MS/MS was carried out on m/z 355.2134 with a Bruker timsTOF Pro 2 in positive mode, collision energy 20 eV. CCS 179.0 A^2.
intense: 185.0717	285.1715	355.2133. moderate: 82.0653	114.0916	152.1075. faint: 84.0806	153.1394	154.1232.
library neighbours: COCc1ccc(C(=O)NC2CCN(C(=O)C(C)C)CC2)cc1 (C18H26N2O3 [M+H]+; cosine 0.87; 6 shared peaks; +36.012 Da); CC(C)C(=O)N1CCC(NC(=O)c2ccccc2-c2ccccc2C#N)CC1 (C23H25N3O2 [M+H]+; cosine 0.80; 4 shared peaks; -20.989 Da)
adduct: [M+H]+
candidate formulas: C20H26N4O2 (+1.5 ppm), C15H27ClN8 (+4.0 ppm), C13H31N4O5P (+8.2 ppm), C12H27FN6O5 (+9.7 ppm), C10H30N10S2 (-9.9 ppm); 41 CHNOPSFCl formulas within 10 ppm
formula: C20H26N4O2
fragments: 285.1715 C16H21N4O+, 185.0717 C11H9N2O+, 152.1075 C9H14NO+
diagnostic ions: 84.0806 = tetrahydropyridinium (piperidine type)
groups: amide; benzene ring; piperidine; pyrazole
smiles: CC(C)C(=O)N1CCC(NC(=O)c2ccc(Cn3cccn3)cc2)CC1
